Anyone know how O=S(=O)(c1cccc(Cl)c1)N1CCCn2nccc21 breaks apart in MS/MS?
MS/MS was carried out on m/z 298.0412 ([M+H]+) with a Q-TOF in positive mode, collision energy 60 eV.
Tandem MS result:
MZ | 68.0380 | 81.0455 | 94.0409 | 95.0525 | 96.0679 | 108.0569 | 111.0006 | 122.0721
Abund | 14 | 6 | 27 | 77 | 4 | 18 | 11 | 100
